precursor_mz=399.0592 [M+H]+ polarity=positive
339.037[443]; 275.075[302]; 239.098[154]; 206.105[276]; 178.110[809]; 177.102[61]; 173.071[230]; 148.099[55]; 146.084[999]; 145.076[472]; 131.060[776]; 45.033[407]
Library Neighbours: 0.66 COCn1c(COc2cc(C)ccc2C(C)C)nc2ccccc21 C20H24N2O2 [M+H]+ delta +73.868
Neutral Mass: 398.0503
Formula: C17H16ClFN2O4S
Groups: amide, methoxy, aniline nitrogen, sulfonamide, benzene ring, aryl fluoride, aryl chloride
Smiles: COCC(=O)N1CCc2c(NS(=O)(=O)c3cc(F)ccc3Cl)cccc21
Instrument: Orbitrap ID-X
Collision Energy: NCE 30
